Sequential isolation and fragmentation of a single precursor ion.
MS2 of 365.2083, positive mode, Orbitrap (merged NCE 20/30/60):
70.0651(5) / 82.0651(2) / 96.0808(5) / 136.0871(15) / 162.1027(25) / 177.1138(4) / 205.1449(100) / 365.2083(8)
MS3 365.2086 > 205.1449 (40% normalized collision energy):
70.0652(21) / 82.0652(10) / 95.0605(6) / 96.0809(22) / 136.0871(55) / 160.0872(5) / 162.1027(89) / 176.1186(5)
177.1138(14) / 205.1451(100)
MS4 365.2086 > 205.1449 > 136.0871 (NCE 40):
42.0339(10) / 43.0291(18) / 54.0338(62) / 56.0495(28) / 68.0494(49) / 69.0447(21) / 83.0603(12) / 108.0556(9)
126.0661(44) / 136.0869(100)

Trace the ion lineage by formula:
C20H25N6O+ -(C9H8N2O)-> C11H17N4+ -(C4H7N)-> C7H10N3+
Adduct	[M+H]+
Formula	C20H24N6O
Name	3-(5-cyclopropyl-1H-1,2,4-triazol-3-yl)-1-[2-(3-phenyl-1,2,4-oxadiazol-5-yl)ethyl]piperidine
Smiles	c1ccc(-c2noc(CCN3CCCC(c4n[nH]c(C5CC5)n4)C3)n2)cc1
